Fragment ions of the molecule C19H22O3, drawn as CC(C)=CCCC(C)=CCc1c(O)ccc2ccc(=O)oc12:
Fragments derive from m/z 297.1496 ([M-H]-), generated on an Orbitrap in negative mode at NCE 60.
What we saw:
Large (> 30 %): m/z 145.030 [C9H5O2-], 174.032 [C10H6O3-], 213.055 [C13H9O3-], 173.024 [C10H5O3-], 227.071 [C14H11O3-]
Medium (5–30 %): m/z 183.081 [C13H11O-], 146.038 [C9H6O2-], 187.040, 169.066 [C12H9O-], 130.043 [C9H6O-]
Small (≤ 5 %): m/z 185.061 [C12H9O2-], 143.051 [C10H7O-], 159.045 [C10H7O2-], 161.025 [C9H5O3-]
